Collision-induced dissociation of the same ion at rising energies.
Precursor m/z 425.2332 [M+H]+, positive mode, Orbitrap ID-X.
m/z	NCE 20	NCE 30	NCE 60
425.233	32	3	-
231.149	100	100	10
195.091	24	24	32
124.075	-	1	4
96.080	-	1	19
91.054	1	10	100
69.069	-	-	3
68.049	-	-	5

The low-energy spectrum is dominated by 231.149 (C14H19N2O+), the high-energy spectrum by 91.054 (C7H7+).
fragments	231.149 C14H19N2O+; 195.091 C13H11N2+; 96.080 C6H10N+; 91.054 C7H7+
formula	C27H28N4O
smiles	O=C(NCc1ccccc1)C(C1CCNCC1)n1c(-c2ccccc2)nc2ccccc21
